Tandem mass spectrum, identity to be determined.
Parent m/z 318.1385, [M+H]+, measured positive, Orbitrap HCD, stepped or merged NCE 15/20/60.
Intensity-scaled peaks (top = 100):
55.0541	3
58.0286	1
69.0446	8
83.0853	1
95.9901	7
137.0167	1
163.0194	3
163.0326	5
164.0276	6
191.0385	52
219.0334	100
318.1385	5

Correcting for [M+H]+, the parent compound comes out at 318.1385 - 1.0073 = 317.1312 Da.
Candidates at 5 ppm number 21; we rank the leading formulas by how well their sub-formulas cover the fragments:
C15H19N5OS +0.6 ppm, 100%
C14H21ClFN3O2 +1.9 ppm, 95%
C13H21FN3O3P +2.4 ppm, 95%
C9H18F3N5O4 +0.4 ppm, 94%
Unlike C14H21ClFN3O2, C15H19N5OS can explain m/z 95.9901, namely as C4H2NS+.
C15H19N5OS explains the most fragment signal, so it is taken as the formula (+0.6 ppm, 9 rings plus double bonds).
Observed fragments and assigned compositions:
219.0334 C9H7N4OS+, loss of C6H13N
191.0385 C8H7N4S+, loss of C7H13NO
164.0276 C7H6N3S+, loss of C8H14N2O
95.9901 C4H2NS+, loss of C11H18N4O
69.0446 C3H5N2+, loss of C12H15N3OS
Fragmentation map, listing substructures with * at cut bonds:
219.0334 *C(=O)CSc1ccc(-n2cccn2)nn1
191.0385 *CSc1ccc(-n2cccn2)nn1
69.0446 *n1cccn1
Our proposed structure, c1cc(-n2cccn2)nnc1SCC(=O)NC1CCCCC1, matches the formula C15H19N5OS.
